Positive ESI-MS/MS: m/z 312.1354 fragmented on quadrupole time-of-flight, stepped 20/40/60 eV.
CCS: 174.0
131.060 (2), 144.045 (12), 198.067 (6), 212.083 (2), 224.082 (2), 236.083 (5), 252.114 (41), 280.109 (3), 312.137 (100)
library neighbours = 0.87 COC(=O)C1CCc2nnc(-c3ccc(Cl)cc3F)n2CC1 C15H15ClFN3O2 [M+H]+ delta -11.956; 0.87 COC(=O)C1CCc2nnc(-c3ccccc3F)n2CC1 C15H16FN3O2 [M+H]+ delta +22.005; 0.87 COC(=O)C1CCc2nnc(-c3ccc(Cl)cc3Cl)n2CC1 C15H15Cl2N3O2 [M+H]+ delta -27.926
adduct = [M+H]+
neutral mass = 311.1270
candidate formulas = C17H17N3O3 (+3.6 ppm), C15H19F2N3S (+4.3 ppm), C12H17F4N3O2 (+7.8 ppm); 34 CHNOPSFCl formulas within 10 ppm
formula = C17H17N3O3
fragments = 280.109 C16H14N3O2+; 252.114 C15H14N3O+; 236.083 C14H10N3O+; 198.067 C11H8N3O+
smiles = COC(=O)C1CCc2nnc(-c3cc4ccccc4o3)n2CC1
